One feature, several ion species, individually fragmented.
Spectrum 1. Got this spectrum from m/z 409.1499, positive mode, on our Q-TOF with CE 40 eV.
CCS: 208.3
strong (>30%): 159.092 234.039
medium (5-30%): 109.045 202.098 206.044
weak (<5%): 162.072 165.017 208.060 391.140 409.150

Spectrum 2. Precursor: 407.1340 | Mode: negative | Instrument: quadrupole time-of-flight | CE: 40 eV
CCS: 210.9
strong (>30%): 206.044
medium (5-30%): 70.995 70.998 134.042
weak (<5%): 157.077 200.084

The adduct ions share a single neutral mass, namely 408.1426 from 409.1499 as [M+H]+; 408.1413 from 407.1340 as [M-H]-.
Formula	C22H21FN4OS
Fragments	from the [M-H]- precursor, 206.044 C11H9FNS-; 157.077 C10H9N2-
Smiles	Cc1nc(Cc2ccc(F)cc2)sc1C(=O)NCCCc1nc2ccccc2[nH]1
